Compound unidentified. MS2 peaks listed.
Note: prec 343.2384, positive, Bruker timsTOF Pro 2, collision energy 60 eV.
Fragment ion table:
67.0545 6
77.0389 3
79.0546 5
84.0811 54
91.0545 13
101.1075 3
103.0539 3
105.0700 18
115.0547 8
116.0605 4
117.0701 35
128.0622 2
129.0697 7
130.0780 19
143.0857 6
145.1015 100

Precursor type [M+H]+; M(neutral) = 343.2384 - 1.0073 = 342.2311 Da.
Candidates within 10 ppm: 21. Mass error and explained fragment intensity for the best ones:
C21H30N2O2 +1.2 ppm, 99%
C14H27FN8O +5.7 ppm, 92%
C17H26N8 +9.0 ppm, 99%
C16H28F2N6 -9.4 ppm, 94%
Fragment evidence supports C21H30N2O2 and C17H26N8 equally; accepted formula C21H30N2O2 at +1.2 ppm with RDBE 8.
Going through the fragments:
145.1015 C11H13+, loss of C10H18N2O2
130.0780 C10H10+, loss of C11H21N2O2
129.0697 C10H9+, loss of C11H22N2O2
117.0701 C9H9+, loss of C12H22N2O2
115.0547 C9H7+, loss of C12H24N2O2
105.0700 C8H9+, loss of C13H22N2O2
91.0545 C7H7+, loss of C14H24N2O2; benzyl/tropylium
84.0811 C5H10N+, loss of C16H21NO2; tetrahydropyridinium (piperidine type)
67.0545 C5H7+, loss of C16H24N2O2
Best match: CC(C)C(=O)N1CCC(NC(=O)Cc2ccc3c(c2)CCCC3)CC1 [C21H30N2O2]
Closely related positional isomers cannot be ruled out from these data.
